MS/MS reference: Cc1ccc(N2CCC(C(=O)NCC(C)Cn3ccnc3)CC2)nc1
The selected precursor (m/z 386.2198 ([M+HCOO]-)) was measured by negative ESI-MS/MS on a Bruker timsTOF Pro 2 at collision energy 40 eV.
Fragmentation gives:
67.0315 37
107.0617 359
175.1350 49
232.1448 266
232.1519 36
340.2157 999
CCS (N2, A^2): 204.8
